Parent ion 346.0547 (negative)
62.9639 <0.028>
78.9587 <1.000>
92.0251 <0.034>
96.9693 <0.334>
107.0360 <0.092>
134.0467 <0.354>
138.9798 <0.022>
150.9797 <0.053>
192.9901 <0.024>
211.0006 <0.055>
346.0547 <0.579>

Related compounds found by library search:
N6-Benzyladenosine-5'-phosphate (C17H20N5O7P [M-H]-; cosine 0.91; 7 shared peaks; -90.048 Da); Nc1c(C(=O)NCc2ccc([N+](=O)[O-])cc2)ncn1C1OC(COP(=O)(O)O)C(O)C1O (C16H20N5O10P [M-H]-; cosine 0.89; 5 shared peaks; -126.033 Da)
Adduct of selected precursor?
[M-H]-
What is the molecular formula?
C10H14N5O7P
Sum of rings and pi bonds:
7
How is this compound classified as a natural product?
Carbohydrates > Nucleosides > Purine nucleos(t)ides
Substructure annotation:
alcohol, phosphate, imidazole, pyrimidine
Structure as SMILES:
Nc1ncnc2c1ncn2C1OC(COP(=O)(O)O)C(O)C1O
So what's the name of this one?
5'-adenylic acid
Which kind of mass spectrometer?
Orbitrap ID-X, MSn scans merged into one pseudo-MS2
CE:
stepped or merged NCE 20/30/40/60
